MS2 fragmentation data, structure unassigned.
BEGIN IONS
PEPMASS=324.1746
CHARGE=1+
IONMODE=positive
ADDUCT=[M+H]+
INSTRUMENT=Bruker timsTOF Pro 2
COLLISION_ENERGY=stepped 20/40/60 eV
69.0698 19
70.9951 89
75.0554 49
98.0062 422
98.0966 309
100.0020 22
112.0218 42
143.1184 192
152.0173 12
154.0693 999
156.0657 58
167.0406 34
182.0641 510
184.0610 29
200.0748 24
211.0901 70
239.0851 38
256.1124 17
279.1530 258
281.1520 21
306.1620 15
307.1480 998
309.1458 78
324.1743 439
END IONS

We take [M+H]+, so the intact neutral weighs 324.1746 - 1.0073 = 323.1673 Da.
The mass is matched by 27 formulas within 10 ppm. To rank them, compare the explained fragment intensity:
C9H22FN9OS +6.6 ppm, 96%
C16H25N3O2S +1.8 ppm, 95%
C11H26ClN7S +4.4 ppm, 83%
Coverage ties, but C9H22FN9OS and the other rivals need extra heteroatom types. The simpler C16H25N3O2S is right (+1.8 ppm; RDBE 6).
Assign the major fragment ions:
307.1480 C16H23N2O2S+, loss of ammonia (H3N)
279.1530 C15H23N2OS+, loss of formamide (or NH3 + CO) (CH3NO)
211.0901 C10H15N2OS+, loss of C6H11NO
182.0641 C9H12NOS+, loss of C7H14N2O
154.0693 C8H12NS+, loss of C8H14N2O2
143.1184 C7H15N2O+, loss of C9H11NOS
98.0966 C6H12N+, loss of C10H14N2O2S
98.0062 C4H4NS+, loss of C12H22N2O2
75.0554 C2H7N2O+, loss of C14H19NOS
Fragment-to-structure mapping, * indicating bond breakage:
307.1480 *C(=O)CN(C(=O)Cc1csc(C(C)(C)C)n1)C1CCCC1
279.1530 *CN(C(=O)Cc1csc(C(C)(C)C)n1)C1CCCC1
211.0901 *CN(*)C(=O)Cc1csc(C(C)(C)C)n1
182.0641 *C(=O)Cc1csc(C(C)(C)C)n1
These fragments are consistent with 2-(2-tert-butyl-1,3-thiazol-4-yl)-N-(carbamoylmethyl)-N-cyclopentylacetamide, C16H25N3O2S (n1c(CC(=O)N(CC(N)=O)C2CCCC2)csc1C(C)(C)C).
